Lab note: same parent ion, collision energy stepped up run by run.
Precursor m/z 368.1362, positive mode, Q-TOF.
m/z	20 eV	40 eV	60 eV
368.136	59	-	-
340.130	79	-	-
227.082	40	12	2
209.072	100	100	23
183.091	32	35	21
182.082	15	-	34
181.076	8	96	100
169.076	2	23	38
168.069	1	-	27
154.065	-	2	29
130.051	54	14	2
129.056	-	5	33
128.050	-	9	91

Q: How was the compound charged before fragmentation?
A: [M+H]+
Q: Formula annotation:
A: C18H17N5O4
Q: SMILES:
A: Cc1c(C(=O)N2CCOC(C(=O)O)C2)nnn1-c1cccc2cccnc12
